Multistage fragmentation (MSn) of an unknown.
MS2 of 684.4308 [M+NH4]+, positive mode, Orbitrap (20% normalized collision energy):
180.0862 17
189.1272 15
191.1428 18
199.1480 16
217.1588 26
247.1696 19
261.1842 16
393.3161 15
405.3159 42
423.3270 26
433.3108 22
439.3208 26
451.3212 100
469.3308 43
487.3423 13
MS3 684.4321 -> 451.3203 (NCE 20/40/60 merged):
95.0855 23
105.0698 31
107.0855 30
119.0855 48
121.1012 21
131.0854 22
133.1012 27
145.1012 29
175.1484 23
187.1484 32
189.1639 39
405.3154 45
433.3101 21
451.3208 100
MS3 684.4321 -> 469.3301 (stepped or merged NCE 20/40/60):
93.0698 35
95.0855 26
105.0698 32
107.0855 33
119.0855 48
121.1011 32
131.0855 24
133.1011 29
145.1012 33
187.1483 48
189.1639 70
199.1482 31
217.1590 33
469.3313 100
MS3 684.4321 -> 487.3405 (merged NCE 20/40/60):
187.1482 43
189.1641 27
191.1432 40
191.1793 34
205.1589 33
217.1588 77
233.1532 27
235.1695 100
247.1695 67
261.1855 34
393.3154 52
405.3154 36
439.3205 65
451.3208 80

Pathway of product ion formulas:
C36H62NO11+ -(C6H19NO8)-> C30H43O3+
C36H62NO11+ -(C6H17NO7)-> C30H45O4+
C36H62NO11+ -(C6H15NO6)-> C30H47O5+
What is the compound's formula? C36H58O11. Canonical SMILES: CC1(C)CCC2(C(=O)OC3OC(CO)C(O)C(O)C3O)CCC3(C)C(=CCC4C5(C)CC(O)C(O)C(C)(CO)C5C(O)CC43C)C2C1. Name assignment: chebuloside II. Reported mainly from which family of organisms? Combretaceae.
